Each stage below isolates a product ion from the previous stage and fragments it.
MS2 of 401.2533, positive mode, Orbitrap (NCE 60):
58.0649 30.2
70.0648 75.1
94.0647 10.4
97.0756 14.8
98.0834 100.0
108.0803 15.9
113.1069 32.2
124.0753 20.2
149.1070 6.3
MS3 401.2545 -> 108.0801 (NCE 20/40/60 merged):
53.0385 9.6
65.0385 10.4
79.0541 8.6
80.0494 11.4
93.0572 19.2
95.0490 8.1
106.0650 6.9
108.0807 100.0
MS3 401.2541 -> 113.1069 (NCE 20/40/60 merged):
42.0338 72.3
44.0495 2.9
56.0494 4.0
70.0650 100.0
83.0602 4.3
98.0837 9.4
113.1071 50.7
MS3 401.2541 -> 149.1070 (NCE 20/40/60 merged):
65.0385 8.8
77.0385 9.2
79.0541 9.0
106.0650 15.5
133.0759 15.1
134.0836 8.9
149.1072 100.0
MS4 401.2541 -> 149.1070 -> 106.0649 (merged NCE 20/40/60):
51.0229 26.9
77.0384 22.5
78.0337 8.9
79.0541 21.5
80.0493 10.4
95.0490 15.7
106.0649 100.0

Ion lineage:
C22H33N4O3+ -(C15H23N3O3)-> C7H10N+
C22H33N4O3+ -(C16H20N2O3)-> C6H13N2+
C22H33N4O3+ -(C13H20N2O3)-> C9H13N2+ -(C2H5N)-> C7H8N+
The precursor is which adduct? [M+H]+
Which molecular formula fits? C22H32N4O3
Structure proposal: CN1CCN(CC#CCOC2CCN(C(=O)c3noc4c3CCCC4)CC2)CC1
